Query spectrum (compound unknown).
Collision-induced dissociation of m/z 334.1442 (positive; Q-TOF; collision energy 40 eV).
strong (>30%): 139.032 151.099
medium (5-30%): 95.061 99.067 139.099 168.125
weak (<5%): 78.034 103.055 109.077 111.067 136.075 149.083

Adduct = [M+H]+
Formula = C16H20ClN5O
Smiles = Cc1cccc(CC(=O)N2CCCC2c2nc(N)n(C)n2)c1Cl
